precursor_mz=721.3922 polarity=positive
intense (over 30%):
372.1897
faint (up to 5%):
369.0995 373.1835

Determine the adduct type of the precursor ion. [2M+Na]+. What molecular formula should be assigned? C18H27N3O4. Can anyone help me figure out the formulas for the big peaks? 372.1897 C18H27N3NaO4+. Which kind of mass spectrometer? Bruker timsTOF Pro 2. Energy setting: 20/40/60 eV combined.
